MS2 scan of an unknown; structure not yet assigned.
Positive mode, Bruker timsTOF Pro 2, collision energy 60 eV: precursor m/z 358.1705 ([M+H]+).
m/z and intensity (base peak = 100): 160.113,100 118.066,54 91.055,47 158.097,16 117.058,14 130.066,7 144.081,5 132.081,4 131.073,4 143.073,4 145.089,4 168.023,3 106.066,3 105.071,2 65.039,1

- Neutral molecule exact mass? 357.1623
- Product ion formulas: 160.113 C11H14N+, 158.097 C11H12N+, 118.066 C8H8N+, 117.058 C8H7N+, 91.055 C7H7+
- Composition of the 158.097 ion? C11H12N+
- Loss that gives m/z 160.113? C7H10N4OS
- Based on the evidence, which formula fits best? C18H23N5OS
- Enter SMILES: c1(CN(C)C(=O)Nc2nnc(C3CC3)s2)ccccc1N1CCCC1
- Which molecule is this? 3-(5-cyclopropyl-1,3,4-thiadiazol-2-yl)-1-methyl-1-{[2-(pyrrolidin-1-yl)phenyl]methyl}urea
